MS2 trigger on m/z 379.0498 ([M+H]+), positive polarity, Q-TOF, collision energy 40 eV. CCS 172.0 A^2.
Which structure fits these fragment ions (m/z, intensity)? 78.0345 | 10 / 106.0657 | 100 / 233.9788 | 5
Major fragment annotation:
233.9788 C8H6ClFNO2S+
m/z 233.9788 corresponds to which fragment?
C8H6ClFNO2S+
Determine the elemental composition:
C15H14ClF3N2O2S
Degrees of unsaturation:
8
Which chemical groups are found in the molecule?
sulfonamide, benzene ring, pyridine, trifluoromethyl, aryl chloride
Give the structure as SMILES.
FC(F)(F)c1cccc(Cl)c1S(=O)(=O)N(C)C(C)c1ccccn1
